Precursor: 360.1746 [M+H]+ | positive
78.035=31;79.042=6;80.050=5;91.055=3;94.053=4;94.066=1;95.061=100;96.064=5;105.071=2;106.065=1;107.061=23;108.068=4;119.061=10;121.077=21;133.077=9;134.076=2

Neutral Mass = 359.1667
Formula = C19H25N3O2S
Smiles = CCC(C)c1ccc(S(=O)(=O)N2CCN(c3ccccn3)CC2)cc1
Instrument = Bruker timsTOF Pro 2
Collision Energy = 60 eV
Ccs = 188.6
